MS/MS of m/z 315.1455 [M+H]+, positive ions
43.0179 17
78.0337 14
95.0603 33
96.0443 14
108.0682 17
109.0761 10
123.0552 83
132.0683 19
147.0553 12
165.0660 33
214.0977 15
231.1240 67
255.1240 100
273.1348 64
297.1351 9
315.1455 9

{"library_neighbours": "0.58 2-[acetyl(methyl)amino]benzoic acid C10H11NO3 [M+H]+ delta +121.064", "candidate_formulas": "C16H18N4O3 (+1.1 ppm), C13H27FO3S2 (-1.1 ppm), C9H24ClN6O2P (-1.5 ppm), C11H21F3N4OS (-1.9 ppm), C15H23ClN2O3 (-4.8 ppm); 19 CHNOPSFCl formulas within 5 ppm", "formula": "C16H18N4O3", "fragments": "273.1348 C14H17N4O2+; 255.1240 C14H15N4O+; 231.1240 C12H15N4O+; 165.0660 C8H9N2O2+; 132.0683 C8H8N2+; 123.0552 C6H7N2O+; 108.0682 C6H8N2+; 95.0603 C5H7N2+", "smiles": "CC(=O)Nc1ccc(Oc2ccc(NC(C)=O)c(N)c2)cc1N", "instrument": "Orbitrap ID-X, MSn scans merged into one pseudo-MS2", "collision_energy": "merged NCE 20/30/40/60"}
